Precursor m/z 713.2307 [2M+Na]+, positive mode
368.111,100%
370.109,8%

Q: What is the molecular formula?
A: C16H21F2NO3S
Q: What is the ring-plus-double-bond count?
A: 6
Q: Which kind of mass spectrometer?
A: Bruker timsTOF Pro 2
Q: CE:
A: 20 eV
Q: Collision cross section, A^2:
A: 253.1
